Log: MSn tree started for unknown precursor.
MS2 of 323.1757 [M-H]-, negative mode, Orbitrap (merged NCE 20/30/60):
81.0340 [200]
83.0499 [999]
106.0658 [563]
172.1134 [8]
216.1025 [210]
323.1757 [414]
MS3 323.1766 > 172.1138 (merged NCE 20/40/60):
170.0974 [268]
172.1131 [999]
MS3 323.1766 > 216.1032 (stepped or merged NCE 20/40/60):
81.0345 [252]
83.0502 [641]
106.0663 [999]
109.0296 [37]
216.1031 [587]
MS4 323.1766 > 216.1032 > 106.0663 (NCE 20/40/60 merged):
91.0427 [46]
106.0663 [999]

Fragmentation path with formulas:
C20H23N2O2- -(C8H9NO2)-> C12H14N-
C20H23N2O2- -(C7H9N)-> C13H14NO2- -(C6H6O2)-> C7H8N-
- Formula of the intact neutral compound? C20H24N2O2
- 2D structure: Cc1cccc(NC(=O)CCCCC(=O)Nc2cccc(C)c2)c1
